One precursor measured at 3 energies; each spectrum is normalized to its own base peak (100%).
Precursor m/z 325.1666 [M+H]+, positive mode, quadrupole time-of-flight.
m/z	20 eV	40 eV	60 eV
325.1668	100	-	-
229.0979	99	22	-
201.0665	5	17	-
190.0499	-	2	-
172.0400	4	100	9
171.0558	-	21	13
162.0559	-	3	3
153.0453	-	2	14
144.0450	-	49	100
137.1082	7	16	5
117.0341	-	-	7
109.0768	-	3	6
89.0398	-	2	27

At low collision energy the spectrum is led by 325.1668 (C18H21N4O2+); at high energy, 144.0450 (C9H6NO+) takes over.
Neutral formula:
C18H20N4O2
Proposed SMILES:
Cc1cc(C)n(CCCNC(=O)c2cc3ccccc3c(=O)[nH]2)n1
Which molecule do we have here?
N-[3-(3,5-dimethyl-1H-pyrazol-1-yl)propyl]-1-oxo-1,2-dihydroisoquinoline-3-carboxamide
